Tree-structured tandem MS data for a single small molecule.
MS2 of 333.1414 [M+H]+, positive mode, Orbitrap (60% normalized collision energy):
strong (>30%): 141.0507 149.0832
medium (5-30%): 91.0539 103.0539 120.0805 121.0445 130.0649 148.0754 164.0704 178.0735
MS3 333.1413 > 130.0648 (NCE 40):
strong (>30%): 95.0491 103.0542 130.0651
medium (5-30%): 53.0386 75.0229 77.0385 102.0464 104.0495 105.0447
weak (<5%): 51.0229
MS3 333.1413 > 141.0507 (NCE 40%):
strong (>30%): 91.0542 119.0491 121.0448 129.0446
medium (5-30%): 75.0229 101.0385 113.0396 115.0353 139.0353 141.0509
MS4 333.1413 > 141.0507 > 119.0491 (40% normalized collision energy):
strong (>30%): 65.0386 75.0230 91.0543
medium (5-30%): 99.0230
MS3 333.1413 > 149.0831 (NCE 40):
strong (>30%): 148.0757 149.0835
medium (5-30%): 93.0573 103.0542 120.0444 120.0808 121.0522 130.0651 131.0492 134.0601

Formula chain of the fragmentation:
C18H19F2N2O2+ -(C9H11F2NO2)-> C9H8N+
C18H19F2N2O2+ -(C10H12N2O2)-> C8H7F2+
C18H19F2N2O2+ -(C9H8F2NO)-> C9H11NO+
Q: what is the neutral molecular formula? C18H18F2N2O2. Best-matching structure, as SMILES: c12c(C(=O)NCCc3cccc(F)c3F)cc(=O)[nH]c1CCCC2.
